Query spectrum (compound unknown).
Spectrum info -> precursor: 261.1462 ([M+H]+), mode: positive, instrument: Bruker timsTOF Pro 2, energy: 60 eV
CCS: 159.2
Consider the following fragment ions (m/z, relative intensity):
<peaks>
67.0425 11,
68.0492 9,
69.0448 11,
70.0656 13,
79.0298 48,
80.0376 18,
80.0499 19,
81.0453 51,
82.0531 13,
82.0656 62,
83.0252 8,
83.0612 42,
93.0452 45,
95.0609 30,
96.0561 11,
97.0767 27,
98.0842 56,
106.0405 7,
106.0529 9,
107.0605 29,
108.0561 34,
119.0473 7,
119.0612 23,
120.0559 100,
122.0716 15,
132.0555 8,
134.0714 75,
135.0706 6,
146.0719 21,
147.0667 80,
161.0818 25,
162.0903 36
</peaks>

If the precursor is [M+H]+, then M = 261.1462 - 1.0073 = 260.1389 Da.
Tolerance 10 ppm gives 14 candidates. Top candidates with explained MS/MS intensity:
C12H16N6O +1.4 ppm, 99%
C9H17FN6O2 -3.0 ppm, 61%
C10H21N4O2P -5.0 ppm, 60%
Result: C12H16N6O explains the most MS/MS signal at +1.4 ppm, RDBE 8.
Major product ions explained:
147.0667 C7H7N4+, loss of C5H10N2O
134.0714 C7H8N3+, loss of C5H9N3O
120.0559 C6H6N3+, loss of C6H11N3O
98.0842 C5H10N2+, loss of C7H7N4O
82.0656 C5H8N+, loss of C7H9N5O
81.0453 C4H5N2+, loss of C8H12N4O
79.0298 C4H3N2+, loss of C8H14N4O
Fragment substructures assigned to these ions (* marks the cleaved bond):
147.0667 *N(C)CCN(*)c1cnccn1
134.0714 *CCN(C*)c1cnccn1
98.0842 *C1CN(*)CCN1C
81.0453 *c1cnccn1
Confirmed: Cc1noc(C2CN(c3cnccn3)CCN2C)n1 (C12H16N6O).
